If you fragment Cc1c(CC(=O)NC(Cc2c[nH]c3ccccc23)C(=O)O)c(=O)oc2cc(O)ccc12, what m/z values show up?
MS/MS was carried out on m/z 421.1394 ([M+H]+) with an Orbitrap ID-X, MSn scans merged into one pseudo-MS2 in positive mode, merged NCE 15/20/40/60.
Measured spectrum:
> 77.038|41
> 79.054|79
> 91.054|40
> 95.049|20
> 103.054|49
> 105.070|240
> 115.054|92
> 133.065|60
> 161.060|210
> 189.055|1000
> 217.050|417
